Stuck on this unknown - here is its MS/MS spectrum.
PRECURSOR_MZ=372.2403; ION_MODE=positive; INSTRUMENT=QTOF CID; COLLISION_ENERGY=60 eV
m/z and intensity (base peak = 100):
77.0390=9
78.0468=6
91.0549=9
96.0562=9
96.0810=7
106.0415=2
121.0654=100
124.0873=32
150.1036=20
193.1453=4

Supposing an [M+H]+ ion, M works out to 372.2403 - 1.0073 = 371.2330 Da.
Mass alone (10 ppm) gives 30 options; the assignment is C20H29N5O2, error +2.4 ppm, RDBE 9.
Interpreting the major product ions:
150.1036 C8H12N3+, loss of C12H18N2O2
124.0873 C6H10N3+, loss of C14H20N2O2
121.0654 C8H9O+, loss of C12H21N5O; methoxybenzyl
96.0810 C6H10N+, loss of C14H20N4O2
96.0562 C4H6N3+, loss of C16H24N2O2
91.0549 C7H7+, loss of C13H23N5O2; benzyl/tropylium
77.0390 C6H5+, loss of C14H25N5O2; phenyl
Identified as CCn1cnnc1C1CCCN(CC(=O)N(C)Cc2ccc(OC)cc2)C1 (molecular formula C20H29N5O2).
